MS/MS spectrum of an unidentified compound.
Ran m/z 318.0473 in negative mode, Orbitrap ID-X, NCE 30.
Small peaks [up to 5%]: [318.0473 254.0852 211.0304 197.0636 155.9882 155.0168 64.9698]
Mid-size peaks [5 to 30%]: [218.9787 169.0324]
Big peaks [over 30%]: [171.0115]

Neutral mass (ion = [M-H]-): 318.0473 + 1.0073 = 319.0546 Da.
Exam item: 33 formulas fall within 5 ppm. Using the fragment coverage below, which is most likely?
C14H14N3O2PS +0.4 ppm, 100%
C12H17NO5S2 -0.7 ppm, 100%
C10H11F2N5O3S -1.5 ppm, 100%
C8H5F4N9O -2.3 ppm, 91%
C11H15FN3O3PS -3.1 ppm, 98%
Fragment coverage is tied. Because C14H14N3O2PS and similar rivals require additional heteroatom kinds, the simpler C12H17NO5S2 is chosen (-0.7 ppm; RDBE 5).
Main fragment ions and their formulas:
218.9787 C7H7O4S2-, loss of C5H9NO
155.0168 C7H7O2S-, loss of C5H9NO3S
Portions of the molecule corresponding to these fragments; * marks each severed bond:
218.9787 *S(=O)(=O)c1ccc(S(C)(=O)=O)cc1
155.0168 *c1ccc(S(C)(=O)=O)cc1
With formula C12H17NO5S2, the structure that explains the spectrum is CS(=O)(=O)c1ccc(S(=O)(=O)NC2(CO)CCC2)cc1.
